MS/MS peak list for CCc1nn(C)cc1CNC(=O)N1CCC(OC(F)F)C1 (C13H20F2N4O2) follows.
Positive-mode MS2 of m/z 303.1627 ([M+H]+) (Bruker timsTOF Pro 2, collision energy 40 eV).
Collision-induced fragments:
166.0980(1.00)|123.0923(0.91)|111.0923(0.20)|109.0766(0.08)|116.0514(0.07)|95.0614(0.07)|164.0524(0.06)|83.0610(0.04)|82.0660(0.02)
Collision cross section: 171.1
